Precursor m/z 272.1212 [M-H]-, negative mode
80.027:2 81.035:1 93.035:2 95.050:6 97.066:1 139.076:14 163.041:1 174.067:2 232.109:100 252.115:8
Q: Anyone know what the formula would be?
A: C12H17F2N3O2
Q: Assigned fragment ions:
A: 252.115 C12H15FN3O2-; 232.109 C12H14N3O2-; 95.050 C6H7O-
Q: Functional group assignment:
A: amide; pyrazole
Q: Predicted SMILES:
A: Cc1[nH]nc(C(F)F)c1NC(=O)C1OC(C)CC1C
Q: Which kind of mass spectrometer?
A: Bruker timsTOF Pro 2
Q: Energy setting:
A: 20/40/60 eV combined
Q: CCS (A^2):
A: 159.2
